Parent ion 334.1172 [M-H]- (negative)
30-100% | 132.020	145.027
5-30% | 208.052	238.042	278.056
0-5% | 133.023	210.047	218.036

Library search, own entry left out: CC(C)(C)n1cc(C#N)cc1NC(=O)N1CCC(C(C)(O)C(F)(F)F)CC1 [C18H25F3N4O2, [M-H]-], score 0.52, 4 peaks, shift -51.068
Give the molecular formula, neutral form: C17H16F3N3O
Can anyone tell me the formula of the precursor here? C17H15F3N3O-
Proper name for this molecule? N-(1-tert-butyl-4-cyano-1H-pyrrol-2-yl)-2-(trifluoromethyl)benzamide
Output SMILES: CC(C)(C)n1cc(C#N)cc1NC(=O)c1ccccc1C(F)(F)F
Which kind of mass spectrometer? Bruker timsTOF Pro 2
Which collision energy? 40 eV
CCS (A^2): 175.8
